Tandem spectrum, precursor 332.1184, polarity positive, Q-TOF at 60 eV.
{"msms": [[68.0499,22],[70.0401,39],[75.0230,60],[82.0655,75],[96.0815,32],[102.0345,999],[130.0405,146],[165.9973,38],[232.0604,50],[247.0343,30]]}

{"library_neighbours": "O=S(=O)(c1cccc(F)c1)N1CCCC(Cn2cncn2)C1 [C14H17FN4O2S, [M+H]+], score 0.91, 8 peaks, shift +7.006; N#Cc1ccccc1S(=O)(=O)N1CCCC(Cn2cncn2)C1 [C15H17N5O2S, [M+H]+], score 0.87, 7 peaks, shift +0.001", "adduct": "[M+H]+", "formula": "C15H17N5O2S", "fragments": "165.9973 C7H4NO2S+; 102.0345 C7H4N+; 82.0655 C5H8N+; 75.0230 C6H3+; 70.0401 C2H4N3+", "smiles": "N#Cc1ccc(S(=O)(=O)N2CCCC(Cn3cncn3)C2)cc1"}
